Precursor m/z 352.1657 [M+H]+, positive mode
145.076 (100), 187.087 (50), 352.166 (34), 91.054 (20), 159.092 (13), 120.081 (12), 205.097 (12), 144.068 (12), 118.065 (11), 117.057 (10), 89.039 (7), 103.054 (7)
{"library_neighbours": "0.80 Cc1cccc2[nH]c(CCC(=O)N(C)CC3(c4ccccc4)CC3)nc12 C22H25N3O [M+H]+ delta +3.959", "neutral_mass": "351.1583", "candidate_formulas": "C20H21N3O3 (+0.4 ppm), C12H23ClFN7O2 (-0.4 ppm), C18H23F2N3S (+1.0 ppm), C15H24F3N3OS (-2.3 ppm); 27 CHNOPSFCl formulas within 5 ppm", "formula": "C20H21N3O3", "fragments": "187.087 C11H11N2O+; 159.092 C10H11N2+; 145.076 C9H9N2+; 144.068 C9H8N2+; 120.081 C8H10N+; 118.065 C8H8N+; 117.057 C8H7N+; 91.054 C7H7+", "diagnostic_ions": "120.081 = phenylalanine immonium; 91.054 = benzyl/tropylium", "smiles": "Cn1cnc2cc(CCC(=O)NC(Cc3ccccc3)C(=O)O)ccc21", "instrument": "Orbitrap ID-X, MSn scans merged into one pseudo-MS2", "collision_energy": "stepped or merged NCE 20/30/40/45/60"}
